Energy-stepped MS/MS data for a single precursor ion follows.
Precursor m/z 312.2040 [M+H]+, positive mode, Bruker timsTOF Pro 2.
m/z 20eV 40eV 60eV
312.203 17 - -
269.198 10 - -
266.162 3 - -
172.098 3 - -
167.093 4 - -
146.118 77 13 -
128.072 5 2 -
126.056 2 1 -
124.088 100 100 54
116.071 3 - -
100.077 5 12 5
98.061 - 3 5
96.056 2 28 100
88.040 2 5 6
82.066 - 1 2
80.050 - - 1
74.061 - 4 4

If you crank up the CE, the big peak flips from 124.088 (C6H10N3+) to 96.056 (C4H6N3+).
{"fragments": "146.118 C7H16NO2+; 124.088 C6H10N3+; 100.077 C5H10NO+; 96.056 C4H6N3+", "formula": "C14H25N5O3", "smiles": "CCOCC1CN(C(=O)NCc2nn(CC)nc2C)CCO1"}
